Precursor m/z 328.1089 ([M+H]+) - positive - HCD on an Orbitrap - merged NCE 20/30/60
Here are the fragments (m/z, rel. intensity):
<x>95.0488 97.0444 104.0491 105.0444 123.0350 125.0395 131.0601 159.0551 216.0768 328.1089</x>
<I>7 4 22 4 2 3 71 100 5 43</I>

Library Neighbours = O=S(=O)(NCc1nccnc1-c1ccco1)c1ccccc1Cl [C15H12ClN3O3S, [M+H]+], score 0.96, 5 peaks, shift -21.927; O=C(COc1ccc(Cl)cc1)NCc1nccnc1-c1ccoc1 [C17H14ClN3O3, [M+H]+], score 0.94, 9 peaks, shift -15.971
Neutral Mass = 327.1019
Formula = C17H14FN3O3
Fragments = 159.0551 C9H7N2O+, 131.0601 C8H7N2+, 104.0491 C7H6N+
Smiles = c1cc(OCC(=O)NCc2nccnc2-c2ccco2)ccc1F
